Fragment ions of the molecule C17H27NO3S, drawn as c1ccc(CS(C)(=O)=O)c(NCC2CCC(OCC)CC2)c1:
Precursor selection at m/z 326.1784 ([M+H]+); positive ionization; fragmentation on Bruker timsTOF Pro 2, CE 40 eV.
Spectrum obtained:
91.055:13[C7H7+] 93.070:16[C7H9+] 106.065:8[C7H8N+] 108.081:8[C7H10N+] 118.065:38[C8H8N+] 120.081:40[C8H10N+] 132.081:19[C9H10N+] 144.081:37[C10H10N+] 146.097:29[C10H12N+] 156.082:9 157.089:10[C11H11N+] 158.097:57[C11H12N+] 172.113:27[C12H14N+] 184.113:8[C13H14N+] 185.121:19[C13H15N+] 200.144:100[C14H18N+]
